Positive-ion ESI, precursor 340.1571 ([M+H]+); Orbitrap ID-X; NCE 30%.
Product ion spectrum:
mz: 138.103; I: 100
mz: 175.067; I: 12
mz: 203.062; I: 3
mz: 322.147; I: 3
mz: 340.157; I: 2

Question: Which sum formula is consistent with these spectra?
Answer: C18H18FN5O
Question: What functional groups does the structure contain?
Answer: amide; benzene ring; pyrazole; aryl fluoride
Question: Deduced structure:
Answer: O=C(Cc1ccn(-c2ccc(F)cc2)n1)Nc1cc2n(n1)CCCC2
